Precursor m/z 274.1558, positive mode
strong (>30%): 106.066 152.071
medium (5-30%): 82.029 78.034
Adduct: [M+H]+
Formula: C15H19N3O2
Smiles: Cc1noc(C(C)C)c1C(=O)NCCc1ccccn1
Instrument: Bruker timsTOF Pro 2
Collision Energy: 40 eV
Ccs: 167.5
